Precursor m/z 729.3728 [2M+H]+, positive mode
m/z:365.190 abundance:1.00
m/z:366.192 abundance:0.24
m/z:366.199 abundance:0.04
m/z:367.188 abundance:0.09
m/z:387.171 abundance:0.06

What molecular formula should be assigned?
C19H28N2O3S
Instrument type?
Bruker timsTOF Pro 2
Energy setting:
20 eV
CCS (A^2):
266.4
